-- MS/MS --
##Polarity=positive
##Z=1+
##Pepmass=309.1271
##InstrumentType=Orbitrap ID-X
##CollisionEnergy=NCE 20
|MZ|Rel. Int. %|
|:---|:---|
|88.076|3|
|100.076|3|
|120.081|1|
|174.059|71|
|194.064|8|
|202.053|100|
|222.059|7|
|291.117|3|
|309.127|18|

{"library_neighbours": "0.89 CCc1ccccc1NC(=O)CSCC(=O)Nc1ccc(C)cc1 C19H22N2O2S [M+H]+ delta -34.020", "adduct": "[M+H]+", "formula": "C15H20N2O3S", "fragments": "222.059 C11H12NO2S+, 202.053 C8H12NO3S+, 194.064 C10H12NOS+, 174.059 C7H12NO2S+, 100.076 C5H10NO+, 88.076 C4H10NO+", "neutral_losses": "C4H9NO (morpholine) to 222.059", "diagnostic_ions": "100.076 = methylene-morpholinium", "name": "N-(4-methylphenyl)-2-{[2-(4-morpholinyl)-2-oxoethyl]sulfanyl}acetamide", "smiles": "Cc1ccc(NC(=O)CSCC(=O)N2CCOCC2)cc1"}
